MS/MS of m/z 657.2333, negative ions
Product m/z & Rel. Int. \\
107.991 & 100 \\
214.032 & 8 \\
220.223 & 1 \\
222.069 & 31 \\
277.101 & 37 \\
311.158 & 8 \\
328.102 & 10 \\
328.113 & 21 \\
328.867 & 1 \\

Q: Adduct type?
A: [2M-H]-
Q: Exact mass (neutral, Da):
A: 329.1198
Q: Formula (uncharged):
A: C17H19N3O2S
Q: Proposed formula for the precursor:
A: C34H37N6O4S2-
Q: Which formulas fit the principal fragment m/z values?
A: 222.069 C10H12N3OS-, 107.991 C5H2NS-
Q: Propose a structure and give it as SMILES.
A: CN(C)CCN(Cc1cccc(O)c1)C(=O)c1cc(C#N)cs1
Q: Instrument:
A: Bruker timsTOF Pro 2
Q: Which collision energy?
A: 60 eV
Q: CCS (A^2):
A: 251.7
